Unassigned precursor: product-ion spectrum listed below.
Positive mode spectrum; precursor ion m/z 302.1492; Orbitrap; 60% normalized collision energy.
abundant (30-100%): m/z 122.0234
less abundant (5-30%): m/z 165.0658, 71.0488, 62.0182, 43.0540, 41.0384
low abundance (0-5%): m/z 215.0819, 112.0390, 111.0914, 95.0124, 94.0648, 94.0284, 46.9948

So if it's [M+H]+, the molecule itself is 302.1492 - 1.0073 = 301.1419 Da.
Formula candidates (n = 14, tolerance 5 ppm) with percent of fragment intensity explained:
C11H20ClN7O +0.5 ppm, 34%
C10H20N7O2P +1.0 ppm, 93%
C16H19N3O3 -2.4 ppm, 93%
C9H16FN9O2 +2.7 ppm, 93%
C9H19N9OS -4.7 ppm, 40%
Tie-break: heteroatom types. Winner C16H19N3O3 (-2.4 ppm, RDBE 9); runner-up C10H20N7O2P needs more element kinds.
Identify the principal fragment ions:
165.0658 C8H9N2O2+, loss of C8H11NO
122.0234 C6H4NO2+, loss of C10H16N2O
111.0914 C6H11N2+, loss of C10H9NO3
94.0284 C5H4NO+, loss of C11H16N2O2
71.0488 C4H7O+, loss of C12H13N3O2
43.0540 C3H7+, loss of C13H13N3O3
41.0384 C3H5+, loss of C13H15N3O3
Candidate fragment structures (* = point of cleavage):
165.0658 *CCNC(=O)c1ccc(O*)nc1
122.0234 *Oc1ccc(C(*)=O)cn1
111.0914 *NCCn1cccc1
94.0284 *Oc1ccc(*)cn1
Final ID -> O=C(NCCn1cccc1)c1ccc(OC2CCOC2)nc1 | C16H19N3O3
